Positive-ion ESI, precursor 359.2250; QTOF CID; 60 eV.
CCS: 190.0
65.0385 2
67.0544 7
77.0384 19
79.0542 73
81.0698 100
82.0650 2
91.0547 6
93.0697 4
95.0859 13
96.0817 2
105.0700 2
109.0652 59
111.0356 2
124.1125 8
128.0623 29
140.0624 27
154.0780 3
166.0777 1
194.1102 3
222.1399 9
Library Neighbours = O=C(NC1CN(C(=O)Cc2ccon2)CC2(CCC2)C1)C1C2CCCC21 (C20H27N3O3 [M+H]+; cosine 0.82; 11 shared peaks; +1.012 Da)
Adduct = [M+H]+
Neutral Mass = 358.2169
Candidate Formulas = C11H30N6O7 (+0.4 ppm), C20H27FN4O (+2.3 ppm), C16H32F2O6 (+2.9 ppm), C12H26N10O3 (-3.4 ppm), C13H24F2N10 (+6.6 ppm); 34 CHNOPSFCl formulas within 10 ppm
Formula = C20H27FN4O
Fragments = 109.0652 C7H9O+, 81.0698 C6H9+, 79.0542 C6H7+
Groups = amide, piperidine, pyrrolidine, pyrimidine, aryl fluoride
Smiles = C1CCC2C1C2C(=O)N1CCC2(CCCN2c2ncnc(C)c2F)CC1
Name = 8-{bicyclo[3.1.0]hexane-6-carbonyl}-1-(5-fluoro-6-methylpyrimidin-4-yl)-1,8-diazaspiro[4.5]decane
